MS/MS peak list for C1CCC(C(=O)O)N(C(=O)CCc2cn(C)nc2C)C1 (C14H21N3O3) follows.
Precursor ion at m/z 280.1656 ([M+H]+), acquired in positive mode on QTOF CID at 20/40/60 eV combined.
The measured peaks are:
major [30-100%]: 109.077 [C6H9N2+] 130.087 [C6H12NO2+] 280.166 [C14H22N3O3+] 151.087 [C8H11N2O+] 169.098 84.082 [C5H10N+] | minor [0-5%]: 97.077 [C5H9N2+] 123.092 [C7H11N2+] 234.161 [C13H20N3O+]
Ion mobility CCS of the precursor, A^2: 162.4
